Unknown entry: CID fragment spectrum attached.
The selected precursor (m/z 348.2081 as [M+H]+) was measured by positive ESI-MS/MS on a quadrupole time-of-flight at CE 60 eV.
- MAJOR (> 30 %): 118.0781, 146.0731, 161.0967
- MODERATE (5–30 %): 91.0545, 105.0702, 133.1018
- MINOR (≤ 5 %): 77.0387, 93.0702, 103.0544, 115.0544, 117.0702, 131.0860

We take [M+H]+, so the intact neutral weighs 348.2081 - 1.0073 = 347.2008 Da.
Neutral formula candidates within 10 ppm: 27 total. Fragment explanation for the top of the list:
C19H26FN3O2 -0.2 ppm, 100%
C20H30NO2P -1.7 ppm, 100%
C22H25N3O +3.1 ppm, 100%
Result: C22H25N3O (+3.1 ppm, RDBE 12). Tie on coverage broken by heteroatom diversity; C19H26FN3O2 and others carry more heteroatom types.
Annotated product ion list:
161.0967 C11H13O+, loss of C11H13N3
133.1018 C10H13+, loss of C12H13N3O
118.0781 C9H10+, loss of C13H16N3O
105.0702 C8H9+, loss of C14H17N3O
91.0545 C7H7+, loss of C15H19N3O; benzyl/tropylium
These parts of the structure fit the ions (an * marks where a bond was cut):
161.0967 *C(=O)c1ccc(C(C)(C)C)cc1
133.1018 *c1ccc(C(C)(C)C)cc1
105.0702 *Cc1ccc(C*)cc1
The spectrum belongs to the C22H25N3O compound CC(C)(C)c1ccc(C(=O)NCc2ccc(Cn3ccnc3)cc2)cc1.
